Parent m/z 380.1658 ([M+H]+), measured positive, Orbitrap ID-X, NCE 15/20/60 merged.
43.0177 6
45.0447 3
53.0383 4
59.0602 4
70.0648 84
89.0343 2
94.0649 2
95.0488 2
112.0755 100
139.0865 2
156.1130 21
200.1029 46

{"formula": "C14H25N3O9", "fragments": "200.1029 C8H14N3O3+; 112.0755 C6H10NO+; 70.0648 C4H8N+", "class": "Carbohydrates and carbohydrate conjugates", "smiles": "C(N)(=NC1CC(N)C(OC2C(O)C(O)C(O)C(O)C2O)OC1C)C(=O)O", "name": "Kasuminl", "main_family": "Streptomycetaceae"}
